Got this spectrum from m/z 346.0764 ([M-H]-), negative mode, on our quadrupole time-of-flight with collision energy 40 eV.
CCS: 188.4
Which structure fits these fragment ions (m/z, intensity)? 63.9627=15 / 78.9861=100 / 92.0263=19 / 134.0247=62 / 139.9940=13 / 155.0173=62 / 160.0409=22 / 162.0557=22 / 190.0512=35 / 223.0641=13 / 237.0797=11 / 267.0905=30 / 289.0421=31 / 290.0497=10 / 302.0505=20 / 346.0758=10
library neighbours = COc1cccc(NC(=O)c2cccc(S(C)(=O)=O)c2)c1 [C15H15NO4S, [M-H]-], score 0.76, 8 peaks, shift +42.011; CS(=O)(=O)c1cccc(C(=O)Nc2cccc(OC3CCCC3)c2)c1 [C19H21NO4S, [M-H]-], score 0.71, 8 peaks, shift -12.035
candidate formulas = C14H18FNO6S (-0.6 ppm), C17H17NO5S (+2.7 ppm), C16H20Cl2FNO2 (-5.3 ppm); 84 CHNOPSFCl formulas within 10 ppm
formula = C17H17NO5S
smiles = CS(=O)(=O)c1cccc(C(=O)Nc2ccc3c(c2)OCCCO3)c1
